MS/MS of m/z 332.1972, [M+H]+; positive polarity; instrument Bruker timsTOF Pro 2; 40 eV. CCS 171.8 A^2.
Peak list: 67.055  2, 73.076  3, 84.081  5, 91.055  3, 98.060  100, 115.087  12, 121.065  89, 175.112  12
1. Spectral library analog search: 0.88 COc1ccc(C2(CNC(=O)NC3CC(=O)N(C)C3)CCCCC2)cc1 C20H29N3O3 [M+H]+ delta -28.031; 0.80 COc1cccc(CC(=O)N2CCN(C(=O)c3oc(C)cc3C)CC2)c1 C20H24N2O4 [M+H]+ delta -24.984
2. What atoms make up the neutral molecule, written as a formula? C18H25N3O3
3. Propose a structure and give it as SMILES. COc1ccc(C2(CNC(=O)NC3CC(=O)N(C)C3)CCC2)cc1
4. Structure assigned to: 3-{[1-(4-methoxyphenyl)cyclobutyl]methyl}-1-[(3S)-1-methyl-5-oxopyrrolidin-3-yl]urea
